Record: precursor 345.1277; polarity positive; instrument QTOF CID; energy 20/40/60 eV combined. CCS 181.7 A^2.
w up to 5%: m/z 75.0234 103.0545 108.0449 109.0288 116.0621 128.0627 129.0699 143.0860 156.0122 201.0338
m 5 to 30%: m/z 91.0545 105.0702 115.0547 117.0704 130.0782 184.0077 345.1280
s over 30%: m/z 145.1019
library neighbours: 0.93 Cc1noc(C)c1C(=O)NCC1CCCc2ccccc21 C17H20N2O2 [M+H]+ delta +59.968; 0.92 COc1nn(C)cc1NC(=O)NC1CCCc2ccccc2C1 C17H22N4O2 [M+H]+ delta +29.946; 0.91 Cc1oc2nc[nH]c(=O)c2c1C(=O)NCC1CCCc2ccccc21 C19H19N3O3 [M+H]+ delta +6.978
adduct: [M+H]+
formula: C18H20N2O3S
smiles: NS(=O)(=O)c1cccc(C(=O)NCC2CCCc3ccccc32)c1
